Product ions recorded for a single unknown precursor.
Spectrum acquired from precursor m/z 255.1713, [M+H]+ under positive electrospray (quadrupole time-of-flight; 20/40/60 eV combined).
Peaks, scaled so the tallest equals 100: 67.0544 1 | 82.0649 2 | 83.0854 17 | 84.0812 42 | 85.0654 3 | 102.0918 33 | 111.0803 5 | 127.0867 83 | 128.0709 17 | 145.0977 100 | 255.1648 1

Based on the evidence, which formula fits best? C13H22N2O3. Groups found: ester; urea; pyrrolidine. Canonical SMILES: NC(=O)N1CCCC1COC(=O)CC1CCCC1.
